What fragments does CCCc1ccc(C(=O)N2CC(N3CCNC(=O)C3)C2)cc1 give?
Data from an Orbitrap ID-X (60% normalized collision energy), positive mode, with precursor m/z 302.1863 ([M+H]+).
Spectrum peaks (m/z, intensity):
82.065|2
85.076|2
91.054|42
111.091|8
117.070|5
137.096|7
147.080|100
147.092|14
